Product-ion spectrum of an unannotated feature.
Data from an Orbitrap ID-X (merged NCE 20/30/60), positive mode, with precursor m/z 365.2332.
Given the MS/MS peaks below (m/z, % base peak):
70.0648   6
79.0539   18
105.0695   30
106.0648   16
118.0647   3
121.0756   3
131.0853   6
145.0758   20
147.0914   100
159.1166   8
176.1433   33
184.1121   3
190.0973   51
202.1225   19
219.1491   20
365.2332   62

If [M+H]+ is correct, the neutral compound is 365.2332 - 1.0073 = 364.2259 Da.
Against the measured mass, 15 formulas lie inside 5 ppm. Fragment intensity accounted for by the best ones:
C22H28N4O -1.1 ppm, 100%
C15H25FN10 +3.2 ppm, 73%
C19H29FN4O2 -4.2 ppm, 100%
Tie-break: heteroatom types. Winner C22H28N4O (-1.1 ppm, RDBE 11); runner-up C19H29FN4O2 needs more element kinds.
Assigned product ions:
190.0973 C10H12N3O+, loss of C12H17N
176.1433 C12H18N+, loss of C10H11N3O
147.0914 C9H11N2+, loss of C13H18N2O
145.0758 C9H9N2+, loss of C13H20N2O
105.0695 C8H9+, loss of C14H20N4O
In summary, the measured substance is Cc1ccc(CC2CCCN2C(=O)NC2CCCc3nc(C)ncc32)cc1, of composition C22H28N4O.
